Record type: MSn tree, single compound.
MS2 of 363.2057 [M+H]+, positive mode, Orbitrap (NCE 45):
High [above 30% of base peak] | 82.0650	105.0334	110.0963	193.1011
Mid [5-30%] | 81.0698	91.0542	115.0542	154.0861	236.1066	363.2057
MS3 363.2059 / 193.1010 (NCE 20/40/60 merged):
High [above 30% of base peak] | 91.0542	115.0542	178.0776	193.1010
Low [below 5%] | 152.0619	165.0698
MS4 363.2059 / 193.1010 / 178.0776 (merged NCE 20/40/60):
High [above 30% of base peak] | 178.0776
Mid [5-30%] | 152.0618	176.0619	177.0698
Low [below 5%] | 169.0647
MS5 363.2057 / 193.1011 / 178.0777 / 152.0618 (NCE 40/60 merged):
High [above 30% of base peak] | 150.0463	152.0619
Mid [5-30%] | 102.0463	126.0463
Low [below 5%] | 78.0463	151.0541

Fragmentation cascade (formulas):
C23H27N2O2+, minus C8H14N2O2 gives C15H13+, minus CH3 gives C14H10+, minus C2H2 gives C12H8+
1. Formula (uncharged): C23H26N2O2
2. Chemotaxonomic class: Organoheterocyclic compounds > Tetrahydroisoquinolines > 1-phenyltetrahydroisoquinolines
3. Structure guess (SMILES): O=C(OC1CN2CCC1CC2)N1CCc2ccccc2C1c1ccccc1
4. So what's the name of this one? Solifenacin
